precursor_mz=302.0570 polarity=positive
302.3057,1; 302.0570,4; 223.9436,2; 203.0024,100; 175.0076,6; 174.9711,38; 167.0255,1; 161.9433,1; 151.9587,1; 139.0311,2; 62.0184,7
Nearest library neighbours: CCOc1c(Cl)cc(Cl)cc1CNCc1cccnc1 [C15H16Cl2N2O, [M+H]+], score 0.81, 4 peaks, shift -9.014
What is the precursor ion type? [M+H]+
Candidate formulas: C11H13Cl2N5O (0.0 ppm), C9H9ClFN7O2 (+2.3 ppm), C9H17ClFN3OS2 (+3.9 ppm); 27 CHNOPSFCl formulas within 5 ppm
Empirical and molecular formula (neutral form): C11H13Cl2N5O
What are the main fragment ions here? 203.0024 C9H9Cl2O+; 175.0076 C8H9Cl2+; 174.9711 C7H5Cl2O+
Precursor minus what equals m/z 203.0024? C2H5N5
Canonical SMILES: CCOc1c(Cl)cc(Cl)cc1CNc1nnnn1C
Instrument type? Orbitrap ID-X
Which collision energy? 30% (normalized)
